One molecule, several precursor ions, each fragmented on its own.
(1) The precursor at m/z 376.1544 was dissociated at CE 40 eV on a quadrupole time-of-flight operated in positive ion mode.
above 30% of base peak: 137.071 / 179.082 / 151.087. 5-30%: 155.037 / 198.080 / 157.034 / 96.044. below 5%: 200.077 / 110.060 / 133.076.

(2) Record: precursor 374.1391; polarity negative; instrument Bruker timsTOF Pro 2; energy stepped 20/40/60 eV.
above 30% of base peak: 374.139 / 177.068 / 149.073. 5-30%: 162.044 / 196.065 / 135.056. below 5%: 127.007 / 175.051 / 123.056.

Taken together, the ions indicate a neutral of 375.1471 from 376.1544 as [M+H]+; 375.1464 from 374.1391 as [M-H]-.
Q: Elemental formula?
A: C18H22ClN5O2
Q: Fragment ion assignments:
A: from the [M+H]+ precursor, 198.080 C9H13ClN3+; 179.082 C9H11N2O2+; 155.037 C7H8ClN2+; 151.087 C8H11N2O+; 137.071 C7H9N2O+
Q: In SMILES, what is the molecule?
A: Cc1nc(C)c(CCC(=O)N2CCN(c3ccc(Cl)cn3)CC2)c(=O)[nH]1
